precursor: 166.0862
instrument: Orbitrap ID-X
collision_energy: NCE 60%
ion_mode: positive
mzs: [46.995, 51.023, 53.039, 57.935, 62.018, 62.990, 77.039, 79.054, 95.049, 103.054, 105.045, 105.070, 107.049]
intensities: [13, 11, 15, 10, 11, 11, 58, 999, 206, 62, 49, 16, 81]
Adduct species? [M+H]+. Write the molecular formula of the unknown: C9H11NO2. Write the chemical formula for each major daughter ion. 103.054 C8H7+; 79.054 C6H7+; 77.039 C6H5+. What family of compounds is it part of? Organic acids and derivatives / Carboxylic acids and derivatives. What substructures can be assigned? carboxylic acid, primary amine, benzene ring. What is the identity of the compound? (s)-3-amino-3-phenylpropionic acid. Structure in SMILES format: NC(CC(=O)O)c1ccccc1.
